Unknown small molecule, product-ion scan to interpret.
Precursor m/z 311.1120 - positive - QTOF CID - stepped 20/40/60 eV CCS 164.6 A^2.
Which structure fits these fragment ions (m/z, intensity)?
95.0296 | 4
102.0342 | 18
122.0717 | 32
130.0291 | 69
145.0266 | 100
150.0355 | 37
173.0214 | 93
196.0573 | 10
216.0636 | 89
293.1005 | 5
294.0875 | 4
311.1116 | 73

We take [M+H]+, so the intact neutral weighs 311.1120 - 1.0073 = 310.1047 Da.
Mass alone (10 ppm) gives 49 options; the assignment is C14H13F3N4O, error +1.9 ppm, RDBE 9.
With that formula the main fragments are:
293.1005 C14H12F3N4+, loss of water (H2O)
216.0636 C10H9F3NO+, loss of C4H5N3
196.0573 C10H8F2NO+, loss of C4H6FN3
173.0214 C8H4F3O+, loss of C6H10N4
150.0355 C8H5FNO+, loss of C6H9F2N3
145.0266 C7H4F3+, loss of C7H10N4O
130.0291 C8H4NO+, loss of C6H10F3N3
122.0717 C6H8N3+, loss of C8H6F3NO
102.0342 C7H4N+, loss of C7H10F3N3O
Interpreted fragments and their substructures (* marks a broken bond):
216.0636 *CCNC(=O)c1ccccc1C(F)(F)F
173.0214 *C(=O)c1ccccc1C(F)(F)F
145.0266 *c1ccccc1C(F)(F)F
130.0291 *CNC(=O)c1ccccc1*
These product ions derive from O=C(NCCNc1cnccn1)c1ccccc1C(F)(F)F, molecular formula C14H13F3N4O.
